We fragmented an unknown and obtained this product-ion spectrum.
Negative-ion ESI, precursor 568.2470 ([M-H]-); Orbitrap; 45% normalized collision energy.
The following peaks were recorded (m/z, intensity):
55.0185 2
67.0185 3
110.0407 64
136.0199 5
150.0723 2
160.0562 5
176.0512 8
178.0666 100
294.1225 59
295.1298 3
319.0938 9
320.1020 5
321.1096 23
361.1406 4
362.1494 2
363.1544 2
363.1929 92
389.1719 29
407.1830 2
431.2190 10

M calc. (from [M-H]-): 568.2470 + 1.0073 = 569.2543 Da
Within 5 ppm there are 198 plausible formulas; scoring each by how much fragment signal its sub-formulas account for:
C36H34F3NO2 +0.2 ppm, 100%
C26H32F5N7O2 +0.9 ppm, 100%
C31H32FN7O3 -1.4 ppm, 100%
Coverage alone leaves C31H32FN7O3 and C36H34F3NO2 tied. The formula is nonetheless C31H32FN7O3 (-1.4 ppm, RDBE 19).
Reading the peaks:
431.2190 C24H27N6O2-, loss of C7H4FNO
363.1929 C20H23N6O-, loss of C11H8FNO2
321.1096 C16H13N6O2-, loss of C15H18FNO
176.0512 C10H7FNO-, loss of C21H24N6O2
160.0562 C10H7FN-, loss of C21H24N6O3
136.0199 C7H3FNO-, loss of C24H28N6O2
110.0407 C6H5FN-, loss of C25H26N6O3
Proposed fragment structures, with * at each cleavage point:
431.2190 *C1(C(=O)Nc2ccc(Nc3ncc4cc(C(=O)N(C)C)n(C5CCCC5)c4n3)cc2)CC1
363.1929 *Nc1ccc(Nc2ncc3cc(C(=O)N(C)C)n(C4CCCC4)c3n2)cc1
321.1096 *C(=O)Nc1ccc(Nc2ncc3cc(C(=O)N(C)C)n(*)c3n2)cc1
176.0512 *C1(C(=O)Nc2ccc(F)cc2)CC1
Result: CDK9-IN-8 | C31H32FN7O3 | CN(C)C(=O)c1cc2cnc(Nc3ccc(NC(=O)C4(C(=O)Nc5ccc(F)cc5)CC4)cc3)nc2n1C1CCCC1
